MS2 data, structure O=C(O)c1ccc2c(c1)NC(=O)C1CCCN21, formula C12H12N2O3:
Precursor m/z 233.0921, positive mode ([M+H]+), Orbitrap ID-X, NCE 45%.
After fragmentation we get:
117.057 [0.04] = C8H7N+
130.028 [0.03] = C8H4NO+
143.060 [0.10] = C9H7N2+
144.068 [0.20] = C9H8N2+
146.084 [0.05] = C9H10N2+
172.063 [0.29] = C10H8N2O+
174.079 [0.04] = C10H10N2O+
200.058 [0.11] = C11H8N2O2+
218.068 [1.00] = C11H10N2O3+
233.092 [0.67] = C12H13N2O3+
